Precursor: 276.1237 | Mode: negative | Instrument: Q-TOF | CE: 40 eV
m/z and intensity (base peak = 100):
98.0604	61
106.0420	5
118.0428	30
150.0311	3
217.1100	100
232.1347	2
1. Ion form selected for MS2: [M-H]-
2. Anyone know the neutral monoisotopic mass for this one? 277.1314
3. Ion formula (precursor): C15H18NO4-
4. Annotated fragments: 217.1100 C13H15NO2-; 150.0311 C8H6O3-; 118.0428 C8H6O-; 106.0420 C7H6O-; 98.0604 C5H8NO-
5. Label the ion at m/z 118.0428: C8H6O-
6. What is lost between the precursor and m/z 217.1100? C2H3O2
7. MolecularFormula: C15H19NO4
8. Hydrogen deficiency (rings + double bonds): 7
9. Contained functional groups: carboxylic acid, amide, methoxy, benzene ring
10. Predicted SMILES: COc1cc(C(=O)O)ccc1CCNC(=O)C1(C)CC1
11. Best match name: 3-methoxy-4-{2-[(1-methylcyclopropyl)formamido]ethyl}benzoic acid
